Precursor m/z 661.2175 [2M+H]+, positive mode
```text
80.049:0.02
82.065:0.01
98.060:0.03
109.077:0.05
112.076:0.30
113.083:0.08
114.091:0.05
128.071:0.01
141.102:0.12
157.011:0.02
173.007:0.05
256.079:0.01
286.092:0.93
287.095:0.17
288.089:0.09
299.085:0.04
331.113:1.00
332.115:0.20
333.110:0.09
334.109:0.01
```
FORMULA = C14H19FN2O4S
FRAGMENTS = 173.007 C7H6FO2S+; 141.102 C7H13N2O+; 114.091 C6H12NO+; 112.076 C6H10NO+; 109.077 C6H9N2+
SMILES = COCC1(C(N)=O)CCCN1S(=O)(=O)c1ccc(C)cc1F
INSTRUMENT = Bruker timsTOF Pro 2
COLLISION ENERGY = 20/40/60 eV combined
CCS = 251.3
